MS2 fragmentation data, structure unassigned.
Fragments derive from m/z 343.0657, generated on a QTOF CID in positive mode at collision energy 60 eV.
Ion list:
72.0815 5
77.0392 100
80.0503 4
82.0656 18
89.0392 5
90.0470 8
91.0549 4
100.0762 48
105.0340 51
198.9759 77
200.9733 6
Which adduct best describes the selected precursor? [M+H]+
What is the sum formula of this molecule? C14H19BrN2O3
Rings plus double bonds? 6
Which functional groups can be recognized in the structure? amide; methoxy; secondary amine; benzene ring; morpholine; aryl bromide
Q: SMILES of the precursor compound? COc1ccc(CNC(=O)C2NCCOC2C)cc1Br
